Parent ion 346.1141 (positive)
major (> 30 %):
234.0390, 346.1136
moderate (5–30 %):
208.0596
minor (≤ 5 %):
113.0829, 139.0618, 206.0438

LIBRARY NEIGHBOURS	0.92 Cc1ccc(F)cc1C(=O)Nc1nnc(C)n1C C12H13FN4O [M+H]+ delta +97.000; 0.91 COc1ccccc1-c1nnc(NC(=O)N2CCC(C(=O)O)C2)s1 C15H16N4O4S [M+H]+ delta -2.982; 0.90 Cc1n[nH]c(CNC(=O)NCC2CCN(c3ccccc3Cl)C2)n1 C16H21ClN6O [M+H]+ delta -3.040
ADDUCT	[M+H]+
NEUTRAL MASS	345.1060
FORMULA	C16H16FN5OS
RDBE	11
GROUPS	amide, benzene ring, thiazole, aryl fluoride
SMILES	Cc1nc(Cc2ccc(F)cc2)sc1C(=O)N(C)Cc1nnc[nH]1
INSTRUMENT	Bruker timsTOF Pro 2
COLLISION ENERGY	20 eV
